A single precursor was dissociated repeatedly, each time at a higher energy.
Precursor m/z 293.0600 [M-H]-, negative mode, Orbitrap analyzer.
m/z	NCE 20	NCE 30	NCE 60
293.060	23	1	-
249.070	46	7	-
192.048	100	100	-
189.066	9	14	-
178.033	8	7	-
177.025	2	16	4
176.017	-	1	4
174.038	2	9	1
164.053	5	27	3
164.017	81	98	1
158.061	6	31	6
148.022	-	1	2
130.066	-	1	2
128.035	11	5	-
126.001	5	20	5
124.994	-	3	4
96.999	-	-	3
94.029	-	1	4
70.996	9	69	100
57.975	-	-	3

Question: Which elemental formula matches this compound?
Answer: C13H14N2O4S
Question: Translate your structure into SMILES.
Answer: Cc1sc(-c2ccco2)nc1C(=O)N(C)C(C)C(=O)O
